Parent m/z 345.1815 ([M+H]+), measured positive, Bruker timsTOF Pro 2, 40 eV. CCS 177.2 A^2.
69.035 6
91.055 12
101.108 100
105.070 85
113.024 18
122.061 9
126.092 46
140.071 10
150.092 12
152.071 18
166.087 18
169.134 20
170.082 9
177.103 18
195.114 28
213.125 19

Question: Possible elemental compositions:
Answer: C19H24N2O4 (+1.8 ppm), C16H28ClF3O2 (+3.6 ppm), C14H30FO6P (-6.3 ppm), C14H22F2N6O2 (-8.7 ppm); 52 CHNOPSFCl formulas within 10 ppm
Question: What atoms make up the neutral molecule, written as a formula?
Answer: C19H24N2O4
Question: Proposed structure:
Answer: O=C(CCc1ccccc1)N1CCCN(C(=O)C2(C(=O)O)CC2)CC1
